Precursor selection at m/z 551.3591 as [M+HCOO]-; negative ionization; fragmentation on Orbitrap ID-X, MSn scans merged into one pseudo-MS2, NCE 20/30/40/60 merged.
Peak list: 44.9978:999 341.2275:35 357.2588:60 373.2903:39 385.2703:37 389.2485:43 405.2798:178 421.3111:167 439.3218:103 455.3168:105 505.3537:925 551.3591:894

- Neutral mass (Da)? 506.3607
- Give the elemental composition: C30H50O6
- What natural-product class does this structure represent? Terpenoids > Triterpenoids
- SMILES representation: CC1(C)CC2C3=CCC4C5(C)CCC(O)C(C)(CO)C5CCC4(C)C3(C)CC(O)C2(CO)C(O)C1O
